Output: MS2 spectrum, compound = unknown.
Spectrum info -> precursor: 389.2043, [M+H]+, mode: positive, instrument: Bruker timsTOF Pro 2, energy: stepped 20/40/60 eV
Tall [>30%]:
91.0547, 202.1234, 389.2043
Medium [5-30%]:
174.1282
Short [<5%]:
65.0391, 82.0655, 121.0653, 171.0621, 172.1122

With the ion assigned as [M+H]+, the free molecule has mass 389.2043 - 1.0073 = 388.1970.
80 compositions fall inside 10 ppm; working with C22H26F2N2O2 (+2.0 ppm; RDBE 10).
Going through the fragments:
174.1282 C12H16N+, loss of C10H11F2NO2
171.0621 C9H9F2O+, loss of C13H18N2O
91.0547 C7H7+, loss of C15H20F2N2O2; benzyl/tropylium
82.0655 C5H8N+, loss of C17H19F2NO2
Product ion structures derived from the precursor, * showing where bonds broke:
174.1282 *C1CCN(Cc2ccccc2)CC1
171.0621 *CCc1ccc(OC(F)F)cc1
91.0547 *Cc1ccccc1
82.0655 *C1CCN(*)CC1
Output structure O=C(NCCc1ccc(OC(F)F)cc1)C1CCN(Cc2ccccc2)CC1, formula C22H26F2N2O2.
